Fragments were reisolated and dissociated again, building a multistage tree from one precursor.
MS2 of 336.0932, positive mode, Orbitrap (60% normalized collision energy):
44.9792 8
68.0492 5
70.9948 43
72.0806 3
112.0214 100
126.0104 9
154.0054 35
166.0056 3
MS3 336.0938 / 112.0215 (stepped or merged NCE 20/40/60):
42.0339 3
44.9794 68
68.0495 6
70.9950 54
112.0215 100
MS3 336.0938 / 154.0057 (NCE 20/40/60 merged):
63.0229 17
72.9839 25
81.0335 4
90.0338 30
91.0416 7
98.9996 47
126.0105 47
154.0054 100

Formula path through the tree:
C16H19ClN3OS+, minus C11H13ClN2O gives C5H6NS+
C16H19ClN3OS+, minus C9H14N2S gives C7H5ClNO+
{"adduct": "[M+H]+", "formula": "C16H18ClN3OS", "smiles": "Cc1ncc(CNc2ccc(Cl)cc2C(=O)N2CCCC2)s1"}
